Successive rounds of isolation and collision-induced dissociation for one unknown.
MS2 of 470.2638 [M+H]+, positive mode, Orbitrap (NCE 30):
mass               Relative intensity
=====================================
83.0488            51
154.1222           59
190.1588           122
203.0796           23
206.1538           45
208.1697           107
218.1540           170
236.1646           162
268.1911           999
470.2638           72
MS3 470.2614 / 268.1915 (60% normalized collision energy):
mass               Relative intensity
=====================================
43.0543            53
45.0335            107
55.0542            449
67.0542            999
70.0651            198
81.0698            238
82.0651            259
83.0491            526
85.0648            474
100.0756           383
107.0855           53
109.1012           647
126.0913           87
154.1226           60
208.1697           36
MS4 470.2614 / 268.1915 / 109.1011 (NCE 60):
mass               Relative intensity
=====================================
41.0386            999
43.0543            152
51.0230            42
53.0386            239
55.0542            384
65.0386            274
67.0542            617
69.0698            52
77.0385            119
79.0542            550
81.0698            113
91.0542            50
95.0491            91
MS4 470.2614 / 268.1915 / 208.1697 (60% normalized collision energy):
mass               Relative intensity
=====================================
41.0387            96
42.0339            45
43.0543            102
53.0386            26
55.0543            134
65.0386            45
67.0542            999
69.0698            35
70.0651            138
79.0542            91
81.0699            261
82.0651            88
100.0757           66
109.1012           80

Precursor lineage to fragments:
C24H35F3N3O3+, minus C9H9F3N2 gives C15H26NO3+, minus C7H13NO3 gives C8H13+
C24H35F3N3O3+, minus C9H9F3N2 gives C15H26NO3+, minus C2H4O2 gives C13H22NO+
Determine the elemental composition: C24H34F3N3O3
Compound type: Organic acids and derivatives > Carboxylic acids and derivatives > Amino acids, peptides, and analogues
Which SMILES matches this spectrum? COC1COCCC1NC1CCC(C(=O)N2CCc3ncc(C(F)(F)F)cc3C2)(C(C)C)C1
